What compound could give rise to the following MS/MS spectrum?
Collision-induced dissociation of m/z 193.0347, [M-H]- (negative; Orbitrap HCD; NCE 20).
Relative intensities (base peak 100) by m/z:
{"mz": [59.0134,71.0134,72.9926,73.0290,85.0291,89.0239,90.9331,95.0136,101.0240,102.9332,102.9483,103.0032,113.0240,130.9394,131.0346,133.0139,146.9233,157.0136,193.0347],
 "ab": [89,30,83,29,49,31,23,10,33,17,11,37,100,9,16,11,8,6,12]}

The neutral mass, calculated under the [M-H]- assumption, is 193.0347 + 1.0073 = 194.0420 Da.
There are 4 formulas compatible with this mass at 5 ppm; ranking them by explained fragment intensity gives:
C6H10O7 -3.5 ppm, 86%
C7H11FO3S +3.5 ppm, 77%
C5H5F3N4O +2.2 ppm, 2%
C7H9ClF2N2 -1.3 ppm, 0%
m/z 103.0032 is explained by C6H10O7 as C3H3O4-; no subformula of C7H11FO3S matches it.
Final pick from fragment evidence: C6H10O7, at -3.5 ppm, RDBE 2.
Explaining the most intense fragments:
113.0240 C5H5O3-, loss of CH4O4; hexuronic-acid or hexose ring fragment
103.0032 C3H3O4-, loss of C3H6O3
101.0240 C4H5O3-, loss of C2H4O4
89.0239 C3H5O3-, loss of C3H4O4
85.0291 C4H5O2-, loss of C2H4O5
73.0290 C3H5O2-, loss of C3H4O5
72.9926 C2HO3-, loss of C4H8O4
71.0134 C3H3O2-, loss of C3H6O5
59.0134 C2H3O2-, loss of C4H6O5; acetate or sugar cross-ring ion
Parts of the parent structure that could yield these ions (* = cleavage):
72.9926 *OC(*)C(=O)O
State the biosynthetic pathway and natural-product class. Carbohydrates / Saccharides
Has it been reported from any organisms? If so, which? Solanum lycopersicum, Eremurus turkestanicus, among others
Confirmed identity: D-GlcA, C6H10O7, C1(O)C(O)C(O)OC(C(=O)O)C1O
